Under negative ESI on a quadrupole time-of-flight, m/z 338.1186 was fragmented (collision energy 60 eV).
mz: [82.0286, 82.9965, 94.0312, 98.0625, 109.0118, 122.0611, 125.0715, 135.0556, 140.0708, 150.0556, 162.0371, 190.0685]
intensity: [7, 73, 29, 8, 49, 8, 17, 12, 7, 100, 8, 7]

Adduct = [M-H]-
Candidate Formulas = C15H21N3O4S (+1.8 ppm), C16H14FN7O (+4.4 ppm), C17H19F2NO4 (-6.9 ppm); 58 CHNOPSFCl formulas within 10 ppm
Formula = C15H21N3O4S
Smiles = CC(=O)NC(CC(=O)N1CCCC(O)(C(N)=O)C1)c1cccs1
